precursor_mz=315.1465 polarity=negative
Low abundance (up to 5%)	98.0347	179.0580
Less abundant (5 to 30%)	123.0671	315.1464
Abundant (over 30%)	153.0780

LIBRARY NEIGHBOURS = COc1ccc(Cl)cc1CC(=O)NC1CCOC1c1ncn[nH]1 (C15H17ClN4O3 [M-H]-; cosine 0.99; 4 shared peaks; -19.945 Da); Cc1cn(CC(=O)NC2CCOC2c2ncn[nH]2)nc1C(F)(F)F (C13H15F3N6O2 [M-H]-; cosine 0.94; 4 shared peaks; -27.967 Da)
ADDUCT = [M-H]-
CANDIDATE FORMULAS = C8H22ClFN8O2 (-0.2 ppm), C16H20N4O3 (+0.7 ppm), C16H28O2S2 (+2.2 ppm), C13H24N4O3S (-9.9 ppm); 38 CHNOPSFCl formulas within 10 ppm
FORMULA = C16H20N4O3
FRAGMENTS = 153.0780 C6H9N4O-; 123.0671 C5H7N4-
RDBE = 9
GROUPS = amide; methoxy; benzene ring
SMILES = COc1ccc(C)cc1CC(=O)NC1CCOC1c1ncn[nH]1
INSTRUMENT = Bruker timsTOF Pro 2
COLLISION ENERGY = stepped 20/40/60 eV
CCS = 180.2
